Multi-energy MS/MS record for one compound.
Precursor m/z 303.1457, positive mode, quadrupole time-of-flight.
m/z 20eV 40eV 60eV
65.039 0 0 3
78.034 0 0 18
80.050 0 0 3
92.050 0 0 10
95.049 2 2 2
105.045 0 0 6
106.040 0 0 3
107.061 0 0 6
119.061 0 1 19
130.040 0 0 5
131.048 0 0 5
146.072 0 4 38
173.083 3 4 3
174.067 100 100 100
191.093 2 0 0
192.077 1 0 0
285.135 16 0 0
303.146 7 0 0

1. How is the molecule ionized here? [M+H]+
2. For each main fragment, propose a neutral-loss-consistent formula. 285.135 C15H17N4O2+; 174.067 C9H8N3O+; 146.072 C8H8N3+; 78.034 C5H4N+
3. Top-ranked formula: C15H18N4O3
4. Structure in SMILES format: Cc1cc(C)n2ncc(C(=O)NC3CCCC3C(=O)O)c2n1
